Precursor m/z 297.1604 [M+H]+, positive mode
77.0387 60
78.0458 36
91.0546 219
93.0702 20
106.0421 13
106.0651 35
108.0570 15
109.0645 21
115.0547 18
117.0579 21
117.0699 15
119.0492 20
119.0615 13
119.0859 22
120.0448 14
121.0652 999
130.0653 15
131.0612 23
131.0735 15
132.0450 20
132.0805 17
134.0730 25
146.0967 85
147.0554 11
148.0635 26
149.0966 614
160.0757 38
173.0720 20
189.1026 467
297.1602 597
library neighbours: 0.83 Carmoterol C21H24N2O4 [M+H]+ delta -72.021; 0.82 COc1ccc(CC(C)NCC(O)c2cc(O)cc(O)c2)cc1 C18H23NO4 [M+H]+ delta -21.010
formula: C18H20N2O2
precursor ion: C18H21N2O2+
groups: lactam, methoxy, aniline nitrogen, benzene ring
smiles: COc1ccc(C(CC)Nc2ccc3c(c2)C(=O)NC3)cc1
instrument: Bruker timsTOF Pro 2
collision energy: stepped 20/40/60 eV
ccs: 175.3
